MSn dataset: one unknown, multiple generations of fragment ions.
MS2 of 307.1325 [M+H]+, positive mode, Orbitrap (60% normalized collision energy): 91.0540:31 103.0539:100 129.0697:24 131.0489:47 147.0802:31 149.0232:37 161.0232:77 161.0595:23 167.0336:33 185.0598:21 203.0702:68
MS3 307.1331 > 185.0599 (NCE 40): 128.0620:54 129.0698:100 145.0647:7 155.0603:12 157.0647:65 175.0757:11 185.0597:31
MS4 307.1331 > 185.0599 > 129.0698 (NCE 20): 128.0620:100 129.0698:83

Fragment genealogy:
C20H19O3+ -(C8H10O)-> C12H9O2+ -(C2O2)-> C10H9+
FORMULA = C20H18O3
CLASS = Linear 1,3-diarylpropanoids / Chalcones and dihydrochalcones
NP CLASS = Shikimates and Phenylpropanoids / Flavonoids
SMILES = CC1(C)C=Cc2c(ccc(C(=O)C=Cc3ccccc3)c2O)O1
NAME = lonchocarpin
MAIN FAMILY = Fabaceae
